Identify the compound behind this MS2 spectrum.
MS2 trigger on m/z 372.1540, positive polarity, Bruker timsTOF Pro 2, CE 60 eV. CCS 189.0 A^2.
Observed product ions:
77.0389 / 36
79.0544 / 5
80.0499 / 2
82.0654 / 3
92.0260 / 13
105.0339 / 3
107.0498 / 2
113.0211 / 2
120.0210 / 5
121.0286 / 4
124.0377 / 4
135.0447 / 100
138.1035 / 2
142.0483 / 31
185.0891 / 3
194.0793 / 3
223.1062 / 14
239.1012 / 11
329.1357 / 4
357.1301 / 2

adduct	[M+H]+
formula	C17H20F3N3O3
smiles	COc1ccccc1-c1nc(C2CCN(CC(O)C(F)(F)F)CC2)no1
